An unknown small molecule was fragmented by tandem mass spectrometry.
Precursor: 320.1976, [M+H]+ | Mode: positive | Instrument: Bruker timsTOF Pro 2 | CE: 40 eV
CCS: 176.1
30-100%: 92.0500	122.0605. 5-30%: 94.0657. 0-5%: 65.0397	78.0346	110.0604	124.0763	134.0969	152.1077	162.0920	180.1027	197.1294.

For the [M+H]+ case the neutral comes to 320.1976 - 1.0073 = 319.1903 Da.
Candidates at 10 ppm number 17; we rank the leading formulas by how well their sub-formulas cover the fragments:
C17H25N3O3 +2.3 ppm, 99%
C11H26N7O2P +5.5 ppm, 99%
C10H22FN9O2 +7.1 ppm, 99%
C10H25N9OS +0.1 ppm, 96%
C12H23F2N7O -9.1 ppm, 96%
Tied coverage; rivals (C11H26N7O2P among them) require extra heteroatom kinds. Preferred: C17H25N3O3, +2.3 ppm, RDBE 7.
Top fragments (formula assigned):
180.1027 C10H14NO2+, loss of C7H12N2O
152.1077 C9H14NO+, loss of C8H12N2O2
122.0605 C7H8NO+, loss of C10H18N2O2
94.0657 C6H8N+, loss of C11H18N2O3
92.0500 C6H6N+, loss of C11H20N2O3
Candidate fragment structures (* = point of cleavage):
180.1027 *C(=O)C1CCOC1C1CCN(*)CC1
152.1077 *C1CCOC1C1CCN(*)CC1
122.0605 *Cc1cccnc1OC
92.0500 *Cc1cccnc1*
What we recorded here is (2R,3S)-2-{1-[(2-methoxypyridin-3-yl)methyl]piperidin-4-yl}oxolane-3-carboxamide, with formula C17H25N3O3 and SMILES COc1ncccc1CN1CCC(C2OCCC2C(N)=O)CC1.
